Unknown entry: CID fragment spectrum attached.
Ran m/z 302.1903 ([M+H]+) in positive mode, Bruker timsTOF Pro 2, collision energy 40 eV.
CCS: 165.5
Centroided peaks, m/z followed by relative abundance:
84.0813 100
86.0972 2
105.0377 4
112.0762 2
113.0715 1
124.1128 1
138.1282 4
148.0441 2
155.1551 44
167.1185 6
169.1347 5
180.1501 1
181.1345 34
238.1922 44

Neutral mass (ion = [M+H]+): 302.1903 - 1.0073 = 301.1830 Da.
formula_candidates=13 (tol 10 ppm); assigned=C14H27N3O2S; error=+2.1 ppm; rdbe=3
Fragment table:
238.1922 C13H24N3O+, loss of CH4OS
181.1345 C10H17N2O+, loss of C4H11NOS
167.1185 C9H15N2O+, loss of C5H13NOS
155.1551 C9H19N2+, loss of C5H9NO2S
84.0813 C5H10N+, loss of C9H18N2O2S
Annotated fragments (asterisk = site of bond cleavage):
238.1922 *CC(C)NC(=O)N1CCC(CN2CCCC2)C1
181.1345 *C(=O)N1CCC(CN2CCCC2)C1
167.1185 *CC1CCN(C(=O)NC(C)C*)C1
155.1551 *N1CCC(CN2CCCC2)C1
Record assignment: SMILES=CC(CS(C)=O)NC(=O)N1CCC(CN2CCCC2)C1; formula=C14H27N3O2S
